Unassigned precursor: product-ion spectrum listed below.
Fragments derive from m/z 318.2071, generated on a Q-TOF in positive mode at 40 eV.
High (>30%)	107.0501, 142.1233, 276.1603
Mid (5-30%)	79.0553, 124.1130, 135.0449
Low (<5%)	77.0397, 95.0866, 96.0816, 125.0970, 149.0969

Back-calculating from [M+H]+, 318.2071 - 1.0073 yields a neutral mass of 317.1998 Da.
12 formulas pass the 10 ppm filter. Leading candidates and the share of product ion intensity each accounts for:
C12H27N7OS +0.1 ppm, 100%
C19H27NO3 +2.3 ppm, 100%
C14H28ClN5O +5.0 ppm, 76%
C13H28N5O2P +5.6 ppm, 91%
C12H24FN7O2 +7.2 ppm, 91%
Candidate C19H27NO3 preferred (+2.3 ppm, RDBE 7); candidates such as C12H27N7OS achieve the same coverage only with more heteroatom kinds.
The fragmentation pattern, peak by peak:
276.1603 C16H22NO3+, loss of propene (C3H6)
142.1233 C8H16NO+, loss of C11H12O2
135.0449 C8H7O2+, loss of C11H21NO
124.1130 C8H14N+, loss of C11H14O3
107.0501 C7H7O+, loss of C12H21NO2
79.0553 C6H7+, loss of C13H21NO3
77.0397 C6H5+, loss of C13H23NO3; phenyl
Output: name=1-{7-oxa-2-azaspiro[4.5]decan-2-yl}-2-[2-(propan-2-yloxy)phenyl]ethan-1-one; formula=C19H27NO3; smiles=CC(C)Oc1ccccc1CC(=O)N1CCC2(CCCOC2)C1
